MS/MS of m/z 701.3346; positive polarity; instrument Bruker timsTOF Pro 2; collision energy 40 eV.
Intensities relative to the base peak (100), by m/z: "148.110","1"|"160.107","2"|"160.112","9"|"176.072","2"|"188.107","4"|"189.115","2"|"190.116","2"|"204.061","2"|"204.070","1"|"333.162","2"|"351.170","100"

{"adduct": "[2M+H]+", "formula": "C21H22N2O3", "precursor_ion": "C42H45N4O6+", "groups": "amide; lactam; benzene ring", "smiles": "CC1CCc2ccccc2N1C(=O)COc1ccc2c(c1)NC(=O)CC2"}
